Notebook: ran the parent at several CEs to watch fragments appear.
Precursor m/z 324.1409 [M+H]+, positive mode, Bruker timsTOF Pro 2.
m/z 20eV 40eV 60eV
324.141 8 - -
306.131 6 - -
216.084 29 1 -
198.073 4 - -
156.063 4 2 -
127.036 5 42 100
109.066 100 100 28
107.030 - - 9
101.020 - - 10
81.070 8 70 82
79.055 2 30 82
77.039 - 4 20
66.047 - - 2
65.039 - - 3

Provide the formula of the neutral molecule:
C17H19F2NO3
Proposed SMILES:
O=C(O)CCN(Cc1ccc(F)c(F)c1)C(=O)C1C2CCCC21
